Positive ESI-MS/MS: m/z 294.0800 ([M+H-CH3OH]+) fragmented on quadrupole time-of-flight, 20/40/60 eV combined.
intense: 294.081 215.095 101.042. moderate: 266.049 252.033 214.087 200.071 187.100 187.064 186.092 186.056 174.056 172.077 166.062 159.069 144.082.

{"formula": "C15H19NO5S", "smiles": "COC(C(=O)N1CCOc2ccc(S(C)(=O)=O)cc21)C1CC1", "name": "2-cyclopropyl-1-(6-methanesulfonyl-3,4-dihydro-2H-1,4-benzoxazin-4-yl)-2-methoxyethan-1-one"}
